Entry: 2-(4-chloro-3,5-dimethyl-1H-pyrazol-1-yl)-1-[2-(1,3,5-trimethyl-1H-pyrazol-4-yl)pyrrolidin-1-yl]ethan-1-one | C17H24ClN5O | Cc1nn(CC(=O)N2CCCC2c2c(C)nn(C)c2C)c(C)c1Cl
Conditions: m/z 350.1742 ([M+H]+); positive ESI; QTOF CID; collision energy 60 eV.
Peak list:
77.0389; 15
79.0543; 9
80.0498; 15 C5H6N+
81.0576; 12 C5H7N+
82.0654; 8 C5H8N+
102.0109; 14
106.0651; 9 C7H8N+
107.0732; 9 C7H9N+
108.0811; 9 C7H10N+
109.0774; 9 C6H9N2+
116.0266; 17
122.0968; 7 C8H12N+
123.0920; 26 C7H11N2+
133.0763; 14 C8H9N2+
135.0921; 18 C8H11N2+
143.0374; 100 C6H8ClN2+
147.0921; 36 C9H11N2+
149.1072; 10 C9H13N2+
163.1232; 15 C10H15N2+
